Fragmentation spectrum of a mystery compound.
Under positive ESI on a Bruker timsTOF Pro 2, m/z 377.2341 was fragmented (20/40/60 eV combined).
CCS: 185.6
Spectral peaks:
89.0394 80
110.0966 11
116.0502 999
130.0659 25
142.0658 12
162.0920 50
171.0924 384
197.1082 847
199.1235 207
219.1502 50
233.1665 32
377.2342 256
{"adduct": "[M+H]+", "formula": "C23H28N4O", "groups": "secondary amine, tertiary amine, nitrile, benzene ring, pyridine, piperidine", "smiles": "N#Cc1ccc(CN2CCC(NC3CCCOC3c3ccncc3)CC2)cc1"}
